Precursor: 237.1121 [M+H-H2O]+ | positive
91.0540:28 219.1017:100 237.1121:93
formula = C13H18O5
fragments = 219.1017 C13H15O3+, 91.0540 C7H7+
rdbe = 5
class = Carbonyl compounds
np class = Polyketides > Phloroglucinols
groups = ketone; phenol; alcohol; methoxy; benzene ring
smiles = C(O)Cc1c(O)cc(OC)c(C(=O)CCC)c1O
name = Phomalone
reported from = Leptosphaeria etheridgei
instrument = Orbitrap ID-X
collision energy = NCE 20/30/60 merged
